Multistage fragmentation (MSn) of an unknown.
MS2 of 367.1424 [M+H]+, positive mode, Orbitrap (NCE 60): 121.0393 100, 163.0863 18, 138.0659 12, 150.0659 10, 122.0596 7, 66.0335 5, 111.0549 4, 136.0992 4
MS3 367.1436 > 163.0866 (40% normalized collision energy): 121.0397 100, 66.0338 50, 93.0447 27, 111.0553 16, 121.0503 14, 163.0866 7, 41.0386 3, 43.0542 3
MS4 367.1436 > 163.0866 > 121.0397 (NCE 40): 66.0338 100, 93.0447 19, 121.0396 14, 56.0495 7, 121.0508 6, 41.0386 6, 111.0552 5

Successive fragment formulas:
C16H23N4O4S+ -(C7H12N2O3S)-> C9H11N2O+ -(C3H6)-> C6H5N2O+
Q: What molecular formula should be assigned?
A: C16H22N4O4S
Q: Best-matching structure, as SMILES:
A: CC(C)Nc1ccc(C(=O)N2CC3(C2)C(C(N)=O)CCS3(=O)=O)cn1
